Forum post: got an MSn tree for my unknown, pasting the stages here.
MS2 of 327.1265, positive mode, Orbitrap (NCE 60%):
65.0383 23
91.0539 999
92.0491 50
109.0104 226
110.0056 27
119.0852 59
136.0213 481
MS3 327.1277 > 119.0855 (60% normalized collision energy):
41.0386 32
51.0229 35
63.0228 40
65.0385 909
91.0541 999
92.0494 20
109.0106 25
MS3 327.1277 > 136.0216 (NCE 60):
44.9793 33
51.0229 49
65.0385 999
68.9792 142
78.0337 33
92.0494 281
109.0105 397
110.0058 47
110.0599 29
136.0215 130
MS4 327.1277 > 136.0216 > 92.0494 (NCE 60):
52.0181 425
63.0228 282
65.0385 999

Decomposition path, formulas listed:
C17H19N4OS+ -(C8H8N4OS)-> C9H11+
ADDUCT: [M+H]+
FORMULA: C17H18N4OS
SMILES: CCC(C(=O)NCc1cn(-c2cccs2)nn1)c1ccccc1
